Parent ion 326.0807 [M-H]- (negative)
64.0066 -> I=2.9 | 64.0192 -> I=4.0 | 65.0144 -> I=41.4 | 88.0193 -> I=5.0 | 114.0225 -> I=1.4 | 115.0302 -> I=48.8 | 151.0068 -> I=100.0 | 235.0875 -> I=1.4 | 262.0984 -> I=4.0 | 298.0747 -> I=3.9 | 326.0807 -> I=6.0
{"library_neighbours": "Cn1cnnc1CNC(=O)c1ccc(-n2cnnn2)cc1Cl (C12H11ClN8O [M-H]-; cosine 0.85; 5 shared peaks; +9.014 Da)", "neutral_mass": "327.0887", "candidate_formulas": "C7H15F5N5O2P (-1.1 ppm), C16H14ClN5O (-2.2 ppm), C13H17N3O5S (-2.8 ppm), C17H9N7O (+3.4 ppm); 35 CHNOPSFCl formulas within 5 ppm", "formula": "C16H14ClN5O", "groups": "amide, benzene ring, aryl chloride", "smiles": "c1c(C)cc(NC(=O)c2ccc(-n3cnnn3)cc2Cl)cc1C", "instrument": "Orbitrap ID-X, MSn scans merged into one pseudo-MS2", "collision_energy": "stepped or merged NCE 20/30/40/60"}
